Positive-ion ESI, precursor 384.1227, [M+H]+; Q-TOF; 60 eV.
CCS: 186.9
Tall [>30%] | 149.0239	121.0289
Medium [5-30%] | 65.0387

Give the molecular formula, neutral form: C16H21N3O6S. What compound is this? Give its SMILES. O=C(c1ccc2c(c1)OCO2)N1CCN(S(=O)(=O)N2CCOCC2)CC1.
